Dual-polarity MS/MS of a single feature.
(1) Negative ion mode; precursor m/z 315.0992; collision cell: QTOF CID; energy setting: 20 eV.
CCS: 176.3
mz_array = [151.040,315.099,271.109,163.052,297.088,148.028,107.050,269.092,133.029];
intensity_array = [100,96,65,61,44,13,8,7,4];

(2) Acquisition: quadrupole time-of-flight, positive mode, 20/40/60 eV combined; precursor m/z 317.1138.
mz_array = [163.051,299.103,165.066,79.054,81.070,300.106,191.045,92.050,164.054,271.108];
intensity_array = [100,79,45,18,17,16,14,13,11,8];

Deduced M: 316.1065 from 315.0992 as [M-H]-; 316.1065 from 317.1138 as [M+H]+.
FORMULA: C16H16N2O5
FRAGMENTS: from the [M+H]+ precursor, 299.103 C16H15N2O4+; 165.066 C8H9N2O2+; 163.051 C8H7N2O2+; 81.070 C6H9+; 79.054 C6H7+
SMILES: Cn1c(=O)oc2cc(NC(=O)C3CC=CCC3C(=O)O)ccc21
